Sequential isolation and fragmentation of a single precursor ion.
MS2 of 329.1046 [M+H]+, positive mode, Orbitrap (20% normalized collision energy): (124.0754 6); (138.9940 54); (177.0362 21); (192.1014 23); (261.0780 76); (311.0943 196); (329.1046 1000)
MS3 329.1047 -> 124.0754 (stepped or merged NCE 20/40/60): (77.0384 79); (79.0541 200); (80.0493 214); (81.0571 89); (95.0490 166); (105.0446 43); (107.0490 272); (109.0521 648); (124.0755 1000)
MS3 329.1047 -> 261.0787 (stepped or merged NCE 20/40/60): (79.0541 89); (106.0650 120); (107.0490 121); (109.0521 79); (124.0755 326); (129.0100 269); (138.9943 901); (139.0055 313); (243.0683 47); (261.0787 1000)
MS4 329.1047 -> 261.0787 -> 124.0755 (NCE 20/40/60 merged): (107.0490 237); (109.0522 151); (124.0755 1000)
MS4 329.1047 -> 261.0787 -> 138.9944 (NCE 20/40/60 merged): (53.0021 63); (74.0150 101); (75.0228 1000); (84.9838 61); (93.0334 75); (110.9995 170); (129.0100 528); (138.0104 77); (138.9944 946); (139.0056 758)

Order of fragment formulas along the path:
C18H18ClN2O2+ -(C4H4O)-> C14H14ClN2O+ -(C7H10N2)-> C7H4ClO+
Question: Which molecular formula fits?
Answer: C18H17ClN2O2
Question: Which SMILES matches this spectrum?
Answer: Cc1c(NC(=O)c2cccc(Cl)c2)cccc1NC(=O)C1CC1
